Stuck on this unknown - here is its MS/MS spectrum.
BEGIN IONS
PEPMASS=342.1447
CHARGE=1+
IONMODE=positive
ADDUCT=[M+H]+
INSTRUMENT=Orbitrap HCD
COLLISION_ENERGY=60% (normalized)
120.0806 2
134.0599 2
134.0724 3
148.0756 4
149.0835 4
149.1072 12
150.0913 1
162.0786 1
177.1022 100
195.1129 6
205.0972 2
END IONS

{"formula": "C18H19N3O4", "smiles": "CC1CCc2nn(CC(=O)Nc3ccc4c(c3)OCO4)c(=O)cc2C1"}
